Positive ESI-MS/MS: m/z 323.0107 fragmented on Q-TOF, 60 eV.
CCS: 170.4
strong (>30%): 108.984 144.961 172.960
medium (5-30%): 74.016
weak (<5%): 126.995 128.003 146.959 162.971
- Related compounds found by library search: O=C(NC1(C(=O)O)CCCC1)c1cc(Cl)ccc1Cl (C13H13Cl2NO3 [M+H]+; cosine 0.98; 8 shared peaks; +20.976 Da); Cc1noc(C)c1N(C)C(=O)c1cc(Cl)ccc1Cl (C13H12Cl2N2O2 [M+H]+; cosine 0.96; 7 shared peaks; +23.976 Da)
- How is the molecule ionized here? [M+H]+
- Computed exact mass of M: 322.0024
- Formula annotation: C13H8Cl2N4O2
- IHD? 11
- SMILES: O=C(Nc1nnc(-c2ccoc2)[nH]1)c1ccc(Cl)cc1Cl
